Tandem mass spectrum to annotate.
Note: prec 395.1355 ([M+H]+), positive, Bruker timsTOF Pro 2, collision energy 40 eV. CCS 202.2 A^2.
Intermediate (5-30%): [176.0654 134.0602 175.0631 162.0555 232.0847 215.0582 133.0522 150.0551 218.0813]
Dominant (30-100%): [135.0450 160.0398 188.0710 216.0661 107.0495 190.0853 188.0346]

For [M+H]+ the neutral molecule weighs 395.1355 - 1.0073 = 394.1282.
Mass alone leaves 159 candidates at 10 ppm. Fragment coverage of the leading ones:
C11H20F2N10S2 +0.1 ppm, 100%
C13H18N10O3S -0.5 ppm, 100%
C20H18N4O5 +1.3 ppm, 100%
C17H19FN4O6 -1.6 ppm, 100%
Equal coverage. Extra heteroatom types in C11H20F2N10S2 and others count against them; C20H18N4O5 stands (+1.3 ppm, RDBE 14).
Interpretation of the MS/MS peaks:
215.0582 C10H7N4O2+, loss of C10H12O3
162.0555 C9H8NO2+, loss of C11H11N3O3
160.0398 C9H6NO2+, loss of C11H13N3O3
150.0551 C8H8NO2+, loss of C12H11N3O3
135.0450 C8H7O2+, loss of C12H12N4O3
134.0602 C8H8NO+, loss of C12H11N3O4
107.0495 C7H7O+, loss of C13H12N4O4
Product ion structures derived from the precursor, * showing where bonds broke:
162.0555 *C(=O)NCc1ccc(C(*)=O)cc1
160.0398 *C(=O)NCc1ccc(C(*)=O)cc1
150.0551 *NCc1ccc(C(=O)O)cc1
107.0495 *C(=O)c1ccc(*)cc1
ID: Cc1c(C(=O)NCc2ccc(C(=O)O)cc2)nnn1-c1ccc2c(c1)OCCO2  FORMULA: C20H18N4O5
